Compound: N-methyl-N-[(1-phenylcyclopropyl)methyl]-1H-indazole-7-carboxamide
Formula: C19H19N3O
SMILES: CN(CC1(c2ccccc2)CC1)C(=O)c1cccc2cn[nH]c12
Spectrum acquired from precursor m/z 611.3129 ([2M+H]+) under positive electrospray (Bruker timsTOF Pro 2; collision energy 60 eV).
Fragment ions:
# Ion m/z	Int.	Ion
91.055	8	C7H7+
103.055	13	C8H7+
129.070	3	C10H9+
131.086	28	C10H11+
145.040	100	C8H5N2O+
158.071	5	C9H8N3+
176.082	25	C9H10N3O+
